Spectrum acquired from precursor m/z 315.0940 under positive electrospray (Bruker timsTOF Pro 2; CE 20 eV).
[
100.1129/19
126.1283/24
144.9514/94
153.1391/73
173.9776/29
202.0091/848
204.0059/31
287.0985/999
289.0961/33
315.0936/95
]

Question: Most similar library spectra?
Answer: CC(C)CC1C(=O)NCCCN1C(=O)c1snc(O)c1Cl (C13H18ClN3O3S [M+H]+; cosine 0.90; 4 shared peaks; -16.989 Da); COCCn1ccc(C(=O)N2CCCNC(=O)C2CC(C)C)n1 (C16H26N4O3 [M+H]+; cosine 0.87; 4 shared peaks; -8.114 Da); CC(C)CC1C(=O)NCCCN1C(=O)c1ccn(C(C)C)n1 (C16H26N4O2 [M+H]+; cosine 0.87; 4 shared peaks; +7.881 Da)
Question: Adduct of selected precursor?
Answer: [M+H]+
Question: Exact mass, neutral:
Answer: 314.0856
Question: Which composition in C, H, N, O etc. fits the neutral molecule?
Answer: C14H19ClN2O2S
Question: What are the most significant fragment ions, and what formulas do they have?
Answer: 287.0985 C13H20ClN2OS+, 202.0091 C8H9ClNOS+, 153.1391 C9H17N2+, 144.9514 C5H2ClOS+
Question: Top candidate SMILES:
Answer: CC(C)CC1C(=O)NCCCN1C(=O)c1cc(Cl)cs1
